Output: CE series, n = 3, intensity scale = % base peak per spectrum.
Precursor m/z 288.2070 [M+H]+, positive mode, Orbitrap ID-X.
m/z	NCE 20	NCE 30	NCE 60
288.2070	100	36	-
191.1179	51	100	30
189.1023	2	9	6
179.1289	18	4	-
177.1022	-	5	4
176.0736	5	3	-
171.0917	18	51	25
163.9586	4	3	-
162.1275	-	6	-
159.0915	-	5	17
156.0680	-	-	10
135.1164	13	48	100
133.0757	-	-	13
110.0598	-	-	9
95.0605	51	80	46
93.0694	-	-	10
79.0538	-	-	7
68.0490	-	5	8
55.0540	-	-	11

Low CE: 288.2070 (C17H26N3O+) most intense. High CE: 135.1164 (C10H15+) most intense.
fragments	191.1179 C11H15N2O+, 171.0917 C11H11N2+, 159.0915 C10H11N2+, 156.0680 C10H8N2+, 135.1164 C10H15+, 133.0757 C8H9N2+, 95.0605 C5H7N2+, 93.0694 C7H9+
formula	C17H25N3O
name	(4R,6S)-8-(cyclopentylmethyl)-2,8,14-triazatricyclo[8.4.0.0,2,6]tetradeca-1(14),10,12-trien-4-ol
smiles	OC1CC2CN(CC3CCCC3)Cc3cccnc3N2C1
